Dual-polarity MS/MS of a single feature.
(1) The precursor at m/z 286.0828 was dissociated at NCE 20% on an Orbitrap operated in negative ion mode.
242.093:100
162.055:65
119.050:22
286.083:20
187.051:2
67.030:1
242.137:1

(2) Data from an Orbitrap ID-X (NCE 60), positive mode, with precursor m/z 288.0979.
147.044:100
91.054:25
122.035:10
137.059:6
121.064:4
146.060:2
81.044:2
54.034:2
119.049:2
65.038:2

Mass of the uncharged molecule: 287.0901 from 286.0828 as [M-H]-, 287.0906 from 288.0979 as [M+H]+.
Question: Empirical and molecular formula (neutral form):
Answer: C14H13N3O4
Question: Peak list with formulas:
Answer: from the [M+H]+ precursor, 147.044 C9H7O2+, 122.035 C5H4N3O+, 121.064 C8H9O+, 91.054 C7H7+
Question: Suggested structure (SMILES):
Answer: O=C(O)Cn1ccc(NC(=O)c2ccc3c(c2)CCO3)n1
